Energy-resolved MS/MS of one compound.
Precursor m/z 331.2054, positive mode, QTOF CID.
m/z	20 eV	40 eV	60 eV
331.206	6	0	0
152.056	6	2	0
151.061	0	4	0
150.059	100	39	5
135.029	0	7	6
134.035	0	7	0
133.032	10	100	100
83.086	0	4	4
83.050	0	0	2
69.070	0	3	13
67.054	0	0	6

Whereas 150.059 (C5H12NO2S+) is the most intense fragment under gentle conditions, 133.032 (C5H9O2S+) prevails under harsh ones.
adduct	[M+H]+
fragments	150.059 C5H12NO2S+, 133.032 C5H9O2S+, 69.070 C5H9+
formula	C16H30N2O3S
smiles	C1CCCCC1CCC(C)NC(=O)NCC1CCS(=O)(=O)C1
name	1-(4-cyclohexylbutan-2-yl)-3-[(1,1-dioxo-1lambda6-thiolan-3-yl)methyl]urea
